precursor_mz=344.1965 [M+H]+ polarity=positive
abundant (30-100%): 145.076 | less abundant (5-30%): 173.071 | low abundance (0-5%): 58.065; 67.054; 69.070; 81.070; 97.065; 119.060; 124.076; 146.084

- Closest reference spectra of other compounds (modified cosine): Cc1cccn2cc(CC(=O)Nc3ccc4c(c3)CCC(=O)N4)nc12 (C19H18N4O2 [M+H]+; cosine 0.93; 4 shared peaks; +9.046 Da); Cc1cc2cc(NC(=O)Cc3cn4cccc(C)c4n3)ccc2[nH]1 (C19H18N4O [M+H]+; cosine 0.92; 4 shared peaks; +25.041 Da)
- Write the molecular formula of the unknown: C19H25N3O3
- Assign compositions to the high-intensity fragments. 173.071 C10H9N2O+, 145.076 C9H9N2+, 119.060 C7H7N2+
- Groups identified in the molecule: amide, pyridine, morpholine, imidazole
- What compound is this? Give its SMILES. Cc1cccn2cc(CC(=O)N3CC(C)OC4(CCOCC4)C3)nc12
- MS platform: Orbitrap ID-X
- Collision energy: 60% (normalized)
